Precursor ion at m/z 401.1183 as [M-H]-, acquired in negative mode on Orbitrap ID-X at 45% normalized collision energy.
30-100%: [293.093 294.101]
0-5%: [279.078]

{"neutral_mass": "402.1249", "formula": "C20H22N2O5S", "precursor_ion": "C20H21N2O5S-", "fragments": "294.101 C17H14N2O3-, 293.093 C17H13N2O3-, 279.078 C16H11N2O3-", "smiles": "CCCS(=O)(=O)N1CCCc2ccc(NC(=O)c3ccc4c(c3)OCO4)cc21"}
